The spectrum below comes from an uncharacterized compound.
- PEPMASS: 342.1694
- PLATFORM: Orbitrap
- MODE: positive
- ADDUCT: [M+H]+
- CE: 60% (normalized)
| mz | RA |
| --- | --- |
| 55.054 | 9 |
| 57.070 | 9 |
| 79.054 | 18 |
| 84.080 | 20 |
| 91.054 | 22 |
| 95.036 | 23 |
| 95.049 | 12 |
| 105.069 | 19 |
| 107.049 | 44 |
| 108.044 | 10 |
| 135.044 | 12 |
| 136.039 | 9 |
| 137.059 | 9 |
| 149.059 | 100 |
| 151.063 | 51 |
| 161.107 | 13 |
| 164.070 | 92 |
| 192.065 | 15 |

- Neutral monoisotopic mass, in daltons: 341.1627
- What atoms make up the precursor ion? C20H24NO4+
- Assign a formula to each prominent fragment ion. 164.070 C9H10NO2+; 149.059 C9H9O2+; 107.049 C7H7O+; 91.054 C7H7+; 84.080 C5H10N+
- Peak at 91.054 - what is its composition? C7H7+
- Single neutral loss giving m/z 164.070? C11H14O2
- Which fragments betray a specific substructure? 91.054 = benzyl/tropylium, 57.070 = butyl cation
- Write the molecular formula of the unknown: C20H23NO4
- Note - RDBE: 10
- What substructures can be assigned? amide, alcohol, benzene ring
- Connectivity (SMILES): CCC(C(=O)NCCC(O)c1ccc2c(c1)OCO2)c1ccccc1
